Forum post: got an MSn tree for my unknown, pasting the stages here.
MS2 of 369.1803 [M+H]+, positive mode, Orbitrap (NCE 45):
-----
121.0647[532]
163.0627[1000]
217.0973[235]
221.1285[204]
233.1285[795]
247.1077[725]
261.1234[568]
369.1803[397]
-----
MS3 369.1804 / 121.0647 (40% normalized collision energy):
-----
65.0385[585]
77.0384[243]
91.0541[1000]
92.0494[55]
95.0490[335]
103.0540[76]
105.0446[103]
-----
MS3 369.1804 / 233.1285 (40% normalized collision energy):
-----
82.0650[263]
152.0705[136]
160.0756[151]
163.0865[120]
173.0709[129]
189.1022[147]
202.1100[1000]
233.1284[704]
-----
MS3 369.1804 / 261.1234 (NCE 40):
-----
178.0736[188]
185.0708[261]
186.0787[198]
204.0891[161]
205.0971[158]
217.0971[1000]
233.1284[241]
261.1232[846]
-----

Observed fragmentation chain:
C21H25N2O4+, minus C13H16N2O3 gives C8H9O+
C21H25N2O4+, minus C8H8O2 gives C13H17N2O2+
C21H25N2O4+, minus C7H8O gives C14H17N2O3+
What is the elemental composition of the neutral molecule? C21H24N2O4
Structural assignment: COc1cc(NC(=O)COc2cccc(C)c2)ccc1N1CCCCC1=O
